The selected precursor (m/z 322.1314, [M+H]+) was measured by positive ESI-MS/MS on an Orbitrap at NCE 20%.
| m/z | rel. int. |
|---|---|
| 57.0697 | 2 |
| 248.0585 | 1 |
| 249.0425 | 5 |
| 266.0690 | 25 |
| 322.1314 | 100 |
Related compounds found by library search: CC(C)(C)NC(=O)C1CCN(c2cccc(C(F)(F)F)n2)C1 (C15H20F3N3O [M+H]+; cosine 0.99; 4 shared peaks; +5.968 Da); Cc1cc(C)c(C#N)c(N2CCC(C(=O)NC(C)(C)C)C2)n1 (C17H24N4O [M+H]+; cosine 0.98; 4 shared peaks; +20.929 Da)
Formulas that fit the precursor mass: C15H20N3O3P (-0.3 ppm), C16H20ClN3O2 (-0.9 ppm), C11H20ClF4N3O (+3.2 ppm), C12H21FN3O4P (-3.9 ppm); 21 CHNOPSFCl formulas within 5 ppm
Empirical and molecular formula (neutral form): C16H20ClN3O2
Putative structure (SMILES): CC(C)(C)NC(=O)C1CCN(c2nc3ccc(Cl)cc3o2)C1
